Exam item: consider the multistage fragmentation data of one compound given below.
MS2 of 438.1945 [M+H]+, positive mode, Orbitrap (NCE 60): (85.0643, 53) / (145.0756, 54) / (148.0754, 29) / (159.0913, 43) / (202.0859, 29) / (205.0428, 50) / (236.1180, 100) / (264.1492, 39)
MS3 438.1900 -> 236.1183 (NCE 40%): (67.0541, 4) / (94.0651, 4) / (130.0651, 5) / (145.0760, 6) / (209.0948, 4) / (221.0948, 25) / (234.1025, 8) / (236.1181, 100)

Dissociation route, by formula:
C23H28N5O2S+ -(C8H14N2O2S)-> C15H14N3+
1. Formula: C23H27N5O2S
2. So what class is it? Sulfanilides
3. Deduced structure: CCCn1c(CCc2cccc(NS(=O)(=O)c3cnn(CC)c3)c2)nc2ccccc21
4. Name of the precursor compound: 1-ETHYL-N-{3-[2-(1-PROPYL-1H-1,3-BENZODIAZOL-2-YL)ETHYL]PHENYL}-1H-PYRAZOLE-4-SULFONAMIDE
